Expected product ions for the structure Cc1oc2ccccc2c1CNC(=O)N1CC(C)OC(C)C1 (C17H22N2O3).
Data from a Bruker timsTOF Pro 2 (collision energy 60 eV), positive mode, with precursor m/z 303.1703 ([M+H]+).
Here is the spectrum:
69.071 = 4% [C5H9+], 84.044 = 38% [C4H6NO+], 89.039 = 9% [C7H5+], 91.055 = 37% [C7H7+], 103.055 = 13% [C8H7+], 115.055 = 33% [C9H7+], 117.066 = 13% [C4H9N2O2+], 117.073 = 16% [C9H9+], 142.089 = 5% [C7H12NO2+], 145.065 = 100% [C10H9O+]
